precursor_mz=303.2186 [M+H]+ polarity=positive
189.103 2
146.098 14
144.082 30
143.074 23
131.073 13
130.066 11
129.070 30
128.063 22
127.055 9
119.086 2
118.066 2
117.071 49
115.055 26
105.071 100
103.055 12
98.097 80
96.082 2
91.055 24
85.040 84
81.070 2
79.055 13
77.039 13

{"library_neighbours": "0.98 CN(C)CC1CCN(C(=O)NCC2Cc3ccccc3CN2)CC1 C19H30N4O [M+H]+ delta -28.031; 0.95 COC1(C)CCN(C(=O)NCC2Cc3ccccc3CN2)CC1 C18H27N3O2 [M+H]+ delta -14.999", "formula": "C17H26N4O", "smiles": "C1CC(CN)CCN1C(=O)NCC1Cc2ccccc2CN1", "instrument": "Bruker timsTOF Pro 2", "collision_energy": "60 eV", "ccs": "178.4"}
